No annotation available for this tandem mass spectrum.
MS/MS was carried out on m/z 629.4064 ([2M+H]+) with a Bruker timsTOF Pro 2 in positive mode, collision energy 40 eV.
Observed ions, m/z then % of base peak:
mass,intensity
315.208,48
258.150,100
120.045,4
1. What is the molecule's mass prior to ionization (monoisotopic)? 314.1994
2. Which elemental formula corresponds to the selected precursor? C38H53N4O4+
3. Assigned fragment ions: 315.208 C19H27N2O2+, 258.150 C16H20NO2+, 120.045 C7H6NO+
4. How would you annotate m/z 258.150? C16H20NO2+
5. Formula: C19H26N2O2
6. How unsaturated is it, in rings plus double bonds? 8
7. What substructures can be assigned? amide; benzene ring
8. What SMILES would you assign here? c1(C(=O)NC2CC2)ccc(NC(=O)C2CCC(C)(C)CC2)cc1
